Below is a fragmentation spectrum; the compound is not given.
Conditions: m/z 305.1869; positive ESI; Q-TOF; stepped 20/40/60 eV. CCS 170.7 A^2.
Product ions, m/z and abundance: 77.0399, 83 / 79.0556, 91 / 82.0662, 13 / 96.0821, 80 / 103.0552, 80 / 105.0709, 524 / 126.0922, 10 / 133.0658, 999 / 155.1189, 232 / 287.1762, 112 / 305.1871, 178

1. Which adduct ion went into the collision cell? [M+H]+
2. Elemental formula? C17H24N2O3
3. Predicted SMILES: O=C(CC1(O)CCCN(C(=O)c2cccc(C)c2C)C1)NC
4. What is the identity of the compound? 2-[1-(2,3-dimethylbenzoyl)-3-hydroxypiperidin-3-yl]-N-methylacetamide
